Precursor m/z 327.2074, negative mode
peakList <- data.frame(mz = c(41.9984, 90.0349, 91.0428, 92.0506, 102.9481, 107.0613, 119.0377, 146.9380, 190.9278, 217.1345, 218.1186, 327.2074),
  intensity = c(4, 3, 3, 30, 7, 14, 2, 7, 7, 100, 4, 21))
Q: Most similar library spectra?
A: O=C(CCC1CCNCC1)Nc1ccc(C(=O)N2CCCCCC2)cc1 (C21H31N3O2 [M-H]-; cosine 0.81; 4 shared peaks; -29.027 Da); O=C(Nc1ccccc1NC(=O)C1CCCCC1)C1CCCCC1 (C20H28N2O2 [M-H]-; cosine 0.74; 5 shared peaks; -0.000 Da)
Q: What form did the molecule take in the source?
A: [M-H]-
Q: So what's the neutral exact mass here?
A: 328.2151
Q: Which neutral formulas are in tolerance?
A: C20H28N2O2 (-1.2 ppm), C12H30ClFN6O (-2.1 ppm), C13H25FN8O (+3.5 ppm); 11 CHNOPSFCl formulas within 5 ppm
Q: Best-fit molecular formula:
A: C20H28N2O2
Q: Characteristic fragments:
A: 41.9984 = cyanate
Q: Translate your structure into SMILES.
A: O=C(Nc1ccc(C(=O)N2CCCCCC2)cc1)C1CCCCC1
Q: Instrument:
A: Orbitrap ID-X, MSn scans merged into one pseudo-MS2
Q: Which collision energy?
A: merged NCE 20/40/60/75
